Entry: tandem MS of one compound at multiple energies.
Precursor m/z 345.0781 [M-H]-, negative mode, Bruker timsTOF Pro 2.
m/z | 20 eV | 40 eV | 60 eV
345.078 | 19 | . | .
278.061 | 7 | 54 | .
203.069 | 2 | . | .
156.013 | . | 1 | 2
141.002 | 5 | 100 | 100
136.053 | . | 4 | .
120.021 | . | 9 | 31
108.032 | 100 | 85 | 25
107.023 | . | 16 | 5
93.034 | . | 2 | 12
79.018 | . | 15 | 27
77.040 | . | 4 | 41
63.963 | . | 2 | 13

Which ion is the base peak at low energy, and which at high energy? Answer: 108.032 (C3H2N5-) and 141.002 (C6H5O2S-), respectively.
Formula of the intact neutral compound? C14H14N6O3S. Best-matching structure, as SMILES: c1cccc(S(=O)(=O)N2CCCC2c2nc(-c3c[nH]nn3)no2)c1.
